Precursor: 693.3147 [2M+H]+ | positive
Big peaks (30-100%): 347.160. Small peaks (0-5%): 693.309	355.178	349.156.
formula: C18H22N2O5
precursor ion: C36H45N4O10+
fragments: 347.160 C18H23N2O5+
instrument: Bruker timsTOF Pro 2
collision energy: 20 eV
ccs: 252.0
